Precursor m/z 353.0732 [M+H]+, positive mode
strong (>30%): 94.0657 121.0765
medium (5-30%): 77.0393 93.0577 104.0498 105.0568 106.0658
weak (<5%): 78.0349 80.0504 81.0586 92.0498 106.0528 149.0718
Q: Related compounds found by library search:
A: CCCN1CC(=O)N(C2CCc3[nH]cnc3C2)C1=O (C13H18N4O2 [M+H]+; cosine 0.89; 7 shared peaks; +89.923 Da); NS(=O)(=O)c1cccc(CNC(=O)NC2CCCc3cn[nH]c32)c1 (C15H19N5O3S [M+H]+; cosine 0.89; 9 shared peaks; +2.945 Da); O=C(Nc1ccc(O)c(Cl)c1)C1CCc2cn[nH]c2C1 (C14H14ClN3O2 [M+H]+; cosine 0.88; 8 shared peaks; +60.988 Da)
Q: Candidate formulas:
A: C11H12ClF3N6O2 (-0.9 ppm), C16H17ClN2O3S (+3.1 ppm), C11H17FN4O4S2 (-4.5 ppm), C19H13FN2O2S (-6.4 ppm), C9H13F5N4O3S (+8.7 ppm); 138 CHNOPSFCl formulas within 10 ppm
Q: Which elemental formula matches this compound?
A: C16H17ClN2O3S
Q: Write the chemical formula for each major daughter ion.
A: 121.0765 C7H9N2+; 106.0658 C7H8N+; 104.0498 C7H6N+; 77.0393 C6H5+
Q: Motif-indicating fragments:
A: 77.0393 = phenyl
Q: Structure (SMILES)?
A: CCC(=O)Nc1cccc(NS(=O)(=O)c2ccc(Cl)cc2)c1C
Q: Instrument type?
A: Bruker timsTOF Pro 2
Q: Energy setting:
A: 60 eV
Q: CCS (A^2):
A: 180.5
